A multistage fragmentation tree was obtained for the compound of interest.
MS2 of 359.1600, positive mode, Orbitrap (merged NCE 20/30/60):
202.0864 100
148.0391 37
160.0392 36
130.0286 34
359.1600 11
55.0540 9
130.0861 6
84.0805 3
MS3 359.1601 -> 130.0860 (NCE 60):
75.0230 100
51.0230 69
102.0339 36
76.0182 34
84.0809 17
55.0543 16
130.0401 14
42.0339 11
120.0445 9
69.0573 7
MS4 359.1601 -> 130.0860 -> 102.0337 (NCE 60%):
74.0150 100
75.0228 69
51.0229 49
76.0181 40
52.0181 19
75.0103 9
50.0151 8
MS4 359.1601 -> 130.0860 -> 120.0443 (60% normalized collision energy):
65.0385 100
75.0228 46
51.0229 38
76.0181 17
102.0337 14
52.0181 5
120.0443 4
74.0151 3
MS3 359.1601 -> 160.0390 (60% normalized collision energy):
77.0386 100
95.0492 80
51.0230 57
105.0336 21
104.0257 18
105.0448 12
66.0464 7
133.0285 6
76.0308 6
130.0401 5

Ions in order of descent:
C19H23N2O5+ -(C13H11NO3)-> C6H12NO2+
C19H23N2O5+ -(C10H17NO3)-> C9H6NO2+
Question: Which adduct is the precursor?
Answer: [M+H]+
Question: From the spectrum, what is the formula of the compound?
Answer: C19H22N2O5
Question: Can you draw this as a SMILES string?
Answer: CC(C)C(C(=O)N1CCC(C)(C(=O)O)C1)N1C(=O)c2ccccc2C1=O
